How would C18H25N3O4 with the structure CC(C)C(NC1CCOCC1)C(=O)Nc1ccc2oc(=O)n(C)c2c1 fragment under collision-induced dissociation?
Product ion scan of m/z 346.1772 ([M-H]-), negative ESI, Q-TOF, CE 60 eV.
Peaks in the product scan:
163.051 32
148.027 10
145.041 2
135.056 100
134.048 2
133.040 2
108.046 25
107.037 10
106.030 7
